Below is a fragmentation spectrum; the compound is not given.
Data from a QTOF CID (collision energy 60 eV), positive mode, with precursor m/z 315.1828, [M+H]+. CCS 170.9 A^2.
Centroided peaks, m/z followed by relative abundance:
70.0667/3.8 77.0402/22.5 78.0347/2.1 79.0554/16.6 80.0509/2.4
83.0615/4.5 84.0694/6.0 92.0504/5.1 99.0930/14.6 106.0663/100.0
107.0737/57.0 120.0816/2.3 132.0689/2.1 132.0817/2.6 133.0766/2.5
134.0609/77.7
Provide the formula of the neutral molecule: C17H22N4O2. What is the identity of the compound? 1-{4-[(5-methyl-1,2-oxazol-3-yl)methyl]piperazin-1-yl}-2-(6-methylpyridin-3-yl)ethan-1-one. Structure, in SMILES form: Cc1ccc(CC(=O)N2CCN(Cc3cc(C)on3)CC2)cn1.
